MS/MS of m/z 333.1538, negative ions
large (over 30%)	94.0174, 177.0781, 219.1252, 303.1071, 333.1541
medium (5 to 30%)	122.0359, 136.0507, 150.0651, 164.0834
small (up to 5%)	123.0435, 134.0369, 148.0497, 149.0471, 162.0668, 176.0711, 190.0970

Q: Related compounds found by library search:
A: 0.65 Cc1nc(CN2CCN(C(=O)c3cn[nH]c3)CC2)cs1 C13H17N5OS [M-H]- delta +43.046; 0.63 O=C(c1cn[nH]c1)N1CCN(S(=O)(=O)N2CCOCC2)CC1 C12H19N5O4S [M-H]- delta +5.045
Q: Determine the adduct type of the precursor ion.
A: [M-H]-
Q: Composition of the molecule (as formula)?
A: C17H20F2N4O
Q: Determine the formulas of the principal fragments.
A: 303.1071 C15H13F2N4O-, 219.1252 C11H15N4O-, 177.0781 C8H9N4O-, 164.0834 C8H10N3O-, 136.0507 C6H6N3O-, 123.0435 C5H5N3O-, 122.0359 C5H4N3O-, 94.0174 C4H2N2O-
Q: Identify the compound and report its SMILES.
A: CCC(c1ccc(F)cc1F)N1CCN(C(=O)c2cn[nH]c2)CC1
Q: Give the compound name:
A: 1-[1-(2,4-difluorophenyl)propyl]-4-(1H-pyrazole-4-carbonyl)piperazine
Q: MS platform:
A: Bruker timsTOF Pro 2
Q: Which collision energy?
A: 40 eV
Q: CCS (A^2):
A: 188.8
